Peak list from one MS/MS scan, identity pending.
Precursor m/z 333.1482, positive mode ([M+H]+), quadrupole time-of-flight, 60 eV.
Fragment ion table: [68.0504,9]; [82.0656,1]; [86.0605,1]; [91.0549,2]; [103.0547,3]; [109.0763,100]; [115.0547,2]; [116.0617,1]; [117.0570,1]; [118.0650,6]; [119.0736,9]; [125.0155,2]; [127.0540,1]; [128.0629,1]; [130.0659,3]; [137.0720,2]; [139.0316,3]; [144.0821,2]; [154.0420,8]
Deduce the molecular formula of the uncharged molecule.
C17H21ClN4O
Predicted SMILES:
Cc1n[nH]c(C)c1CC(=O)N1CCNC(c2ccccc2Cl)C1
